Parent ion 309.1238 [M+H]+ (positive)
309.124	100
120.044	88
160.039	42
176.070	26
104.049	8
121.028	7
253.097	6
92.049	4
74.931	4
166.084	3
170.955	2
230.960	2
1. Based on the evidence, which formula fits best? C18H16N2O3
2. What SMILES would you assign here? CCC(=O)Nc1ccc(-c2nc3c(C)cccc3c(=O)o2)cc1
3. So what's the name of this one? N-[4-(8-methyl-4-oxo-4H-3,1-benzoxazin-2-yl)phenyl]propanamide
4. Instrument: Orbitrap ID-X
5. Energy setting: stepped or merged NCE 20/45/60
